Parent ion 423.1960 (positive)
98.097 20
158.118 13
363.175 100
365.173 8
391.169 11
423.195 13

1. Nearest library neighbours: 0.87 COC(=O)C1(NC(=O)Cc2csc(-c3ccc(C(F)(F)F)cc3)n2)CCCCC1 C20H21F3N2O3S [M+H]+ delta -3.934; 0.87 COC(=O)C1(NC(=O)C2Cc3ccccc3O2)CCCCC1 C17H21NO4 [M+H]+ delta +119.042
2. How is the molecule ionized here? [M+H]+
3. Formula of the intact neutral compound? C21H30N2O5S
4. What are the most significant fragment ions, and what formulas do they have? 363.175 C19H27N2O3S+, 158.118 C8H16NO2+, 98.097 C6H12N+
5. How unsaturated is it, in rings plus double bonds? 8
6. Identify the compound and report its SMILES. COC(=O)C1(NC(=O)CCc2ccc(S(=O)(=O)N3CCCC3)cc2)CCCCC1
7. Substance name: methyl 1-{3-[4-(pyrrolidine-1-sulfonyl)phenyl]propanamido}cyclohexane-1-carboxylate
8. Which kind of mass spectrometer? Bruker timsTOF Pro 2
9. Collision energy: 20 eV
10. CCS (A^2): 194.3
